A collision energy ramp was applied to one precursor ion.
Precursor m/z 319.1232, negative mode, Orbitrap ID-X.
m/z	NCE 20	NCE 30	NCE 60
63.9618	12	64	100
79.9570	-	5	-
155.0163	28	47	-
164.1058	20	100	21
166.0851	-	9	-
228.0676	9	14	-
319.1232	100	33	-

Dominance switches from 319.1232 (C15H19N4O2S-) to 63.9618 (O2S-) across the collision energy range.
{"adduct": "[M-H]-", "fragments": "228.0676 C8H12N4O2S-; 164.1058 C8H12N4-; 155.0163 C7H7O2S-; 63.9618 O2S-", "formula": "C15H20N4O2S", "smiles": "Cc1nc(N(C)C)nc(C)c1NS(=O)(=O)Cc1ccccc1"}
